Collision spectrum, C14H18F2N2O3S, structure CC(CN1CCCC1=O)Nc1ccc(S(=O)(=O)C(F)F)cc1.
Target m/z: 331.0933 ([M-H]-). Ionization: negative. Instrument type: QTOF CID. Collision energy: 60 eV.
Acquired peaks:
ProductMz & I % & annotation \\
63.963 & 10 & O2S- \\
82.031 & 2 &  \\
84.046 & 23 & C4H6NO- \\
91.042 & 8 &  \\
107.037 & 7 & C6H5NO- \\
118.067 & 100 & C8H8N- \\
134.061 & 36 &  \\
155.005 & 4 &  \\
182.028 & 22 & C8H8NO2S- \\
